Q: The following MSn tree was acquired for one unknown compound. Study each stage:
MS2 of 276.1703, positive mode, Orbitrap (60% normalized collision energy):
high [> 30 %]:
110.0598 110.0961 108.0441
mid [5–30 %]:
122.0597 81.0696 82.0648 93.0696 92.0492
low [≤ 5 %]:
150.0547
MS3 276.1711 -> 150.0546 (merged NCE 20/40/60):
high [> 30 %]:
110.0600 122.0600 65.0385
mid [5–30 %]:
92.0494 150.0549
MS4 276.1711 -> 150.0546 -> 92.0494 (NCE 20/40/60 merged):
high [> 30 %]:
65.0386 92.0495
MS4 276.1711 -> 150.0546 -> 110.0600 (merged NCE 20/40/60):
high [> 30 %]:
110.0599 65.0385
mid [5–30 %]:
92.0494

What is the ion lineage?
C15H22N3O2+ -(C7H14N2)-> C8H8NO2+ -(C2H2O2)-> C6H6N+
C15H22N3O2+ -(C7H14N2)-> C8H8NO2+ -(C2O)-> C6H8NO+
{"adduct": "[M+H]+", "formula": "C15H21N3O2", "smiles": "O=C(COCc1ccccn1)NC12CCCC1NCC2"}
